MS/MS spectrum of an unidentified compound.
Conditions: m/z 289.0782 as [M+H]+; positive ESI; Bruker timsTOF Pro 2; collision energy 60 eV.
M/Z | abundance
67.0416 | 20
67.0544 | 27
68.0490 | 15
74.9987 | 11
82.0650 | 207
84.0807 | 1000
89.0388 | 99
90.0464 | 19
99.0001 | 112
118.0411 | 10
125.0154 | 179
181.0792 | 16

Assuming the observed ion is [M+H]+, M is 289.0782 - 1.0073 = 288.0709 Da.
formula_candidates=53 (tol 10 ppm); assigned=C12H17ClN2O2S; error=+3.5 ppm; rdbe=5
Diagnostic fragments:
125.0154 C7H6Cl+, loss of C5H12N2O2S; chlorobenzyl
89.0388 C7H5+, loss of C5H13ClN2O2S
84.0807 C5H10N+, loss of C7H8ClNO2S; tetrahydropyridinium (piperidine type)
82.0650 C5H8N+, loss of C7H10ClNO2S
The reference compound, Cc1ccc(S(=O)(=O)NC2CCNCC2)c(Cl)c1, has the formula C12H17ClN2O2S.
